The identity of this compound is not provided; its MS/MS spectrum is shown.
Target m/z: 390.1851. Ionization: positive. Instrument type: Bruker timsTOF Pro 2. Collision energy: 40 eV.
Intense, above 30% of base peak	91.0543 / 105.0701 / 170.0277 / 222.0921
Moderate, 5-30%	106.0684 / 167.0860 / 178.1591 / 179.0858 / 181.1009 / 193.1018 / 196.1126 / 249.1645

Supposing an [M+H]+ ion, M works out to 390.1851 - 1.0073 = 389.1778 Da.
89 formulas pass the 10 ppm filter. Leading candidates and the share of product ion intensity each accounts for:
C18H21F2N7O +0.7 ppm, 96%
C20H25ClFN5 -1.1 ppm, 96%
C20H27N3O3S +1.3 ppm, 100%
C21H20FN7 +3.6 ppm, 96%
Scoring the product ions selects C20H27N3O3S (mass error +1.3 ppm, RDBE 9).
Annotated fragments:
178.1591 C12H20N+, loss of C8H8N2O3S
170.0277 C7H8NO2S+, loss of C13H20N2O
105.0701 C8H9+, loss of C12H19N3O3S
91.0543 C7H7+, loss of C13H21N3O3S; benzyl/tropylium
Which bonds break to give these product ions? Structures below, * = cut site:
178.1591 *NCC(Cc1ccccc1)C(C)C
170.0277 *Cc1cccc(S(N)(=O)=O)c1
105.0701 *C(*)Cc1ccccc1
91.0543 *Cc1ccccc1
Formula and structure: C20H27N3O3S; C(c1ccccc1)C(CNC(=O)NCc1cccc(S(N)(=O)=O)c1)C(C)C
